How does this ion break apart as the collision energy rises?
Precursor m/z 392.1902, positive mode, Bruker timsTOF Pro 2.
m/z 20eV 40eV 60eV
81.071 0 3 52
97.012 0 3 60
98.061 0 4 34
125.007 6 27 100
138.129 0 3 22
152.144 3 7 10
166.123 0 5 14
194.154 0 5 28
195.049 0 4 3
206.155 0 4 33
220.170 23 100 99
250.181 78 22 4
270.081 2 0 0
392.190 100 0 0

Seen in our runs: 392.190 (C21H30NO4S+) tops the low-energy scan, 125.007 (C6H5OS+) tops the high-energy scan.
1. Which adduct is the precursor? [M+H]+
2. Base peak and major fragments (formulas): 250.181 C15H24NO2+, 220.170 C14H22NO+, 206.155 C13H20NO+, 194.154 C12H20NO+, 166.123 C10H16NO+, 138.129 C9H16N+, 125.007 C6H5OS+, 98.061 C5H8NO+
3. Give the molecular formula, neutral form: C21H29NO4S
4. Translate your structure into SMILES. O=C(N1CCCC2(CCCC2)C1)C1(S(=O)(=O)c2ccccc2)CCOCC1
